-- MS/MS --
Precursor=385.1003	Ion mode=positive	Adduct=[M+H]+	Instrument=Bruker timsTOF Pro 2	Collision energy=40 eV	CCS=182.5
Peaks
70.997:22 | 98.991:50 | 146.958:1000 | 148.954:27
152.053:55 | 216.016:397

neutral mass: 384.0926
formula: C15H20N4O4S2
fragments: 216.016 C8H10NO2S2+, 146.958 C4H3O2S2+
smiles: CC(=O)NC(C)(C)c1noc(C2CCCN2S(=O)(=O)c2cccs2)n1
